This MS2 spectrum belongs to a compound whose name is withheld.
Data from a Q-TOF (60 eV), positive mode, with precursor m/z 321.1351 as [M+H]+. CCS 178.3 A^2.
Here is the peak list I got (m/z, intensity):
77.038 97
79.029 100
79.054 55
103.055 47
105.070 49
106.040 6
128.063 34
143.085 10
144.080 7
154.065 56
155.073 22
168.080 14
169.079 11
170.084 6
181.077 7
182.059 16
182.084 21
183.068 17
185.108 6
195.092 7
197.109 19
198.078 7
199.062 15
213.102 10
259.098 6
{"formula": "C18H16N4O2", "smiles": "c1(NC(=O)c2cnccn2)cccnc1Oc1cccc(C)c1C"}
